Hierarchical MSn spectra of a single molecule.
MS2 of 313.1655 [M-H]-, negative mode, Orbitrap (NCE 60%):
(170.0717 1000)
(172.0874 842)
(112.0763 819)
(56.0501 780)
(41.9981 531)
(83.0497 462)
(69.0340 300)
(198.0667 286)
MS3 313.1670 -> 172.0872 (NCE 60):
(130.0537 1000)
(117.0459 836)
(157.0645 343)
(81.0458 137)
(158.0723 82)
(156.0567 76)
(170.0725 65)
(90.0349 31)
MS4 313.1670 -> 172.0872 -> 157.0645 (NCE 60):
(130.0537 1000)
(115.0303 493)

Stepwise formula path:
C17H21N4O2- -(C7H11NO2)-> C10H10N3- -(CH3)-> C9H7N3-
formula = C17H22N4O2
smiles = c1cnc(-c2cccc(NC(=O)N3CCCC(CO)C3)c2)n1C
